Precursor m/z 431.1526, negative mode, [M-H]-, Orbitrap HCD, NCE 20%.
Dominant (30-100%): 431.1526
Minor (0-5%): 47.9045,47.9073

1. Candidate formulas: C15H23F2N8O3P (0.0 ppm), C24H21FN4O3 (+0.2 ppm), C18H28F4O5S (+1.2 ppm), C11H29ClN10O2S2 (-1.4 ppm), C19H22ClFN8O (+2.2 ppm); 102 CHNOPSFCl formulas within 5 ppm
2. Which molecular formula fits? C24H21FN4O3
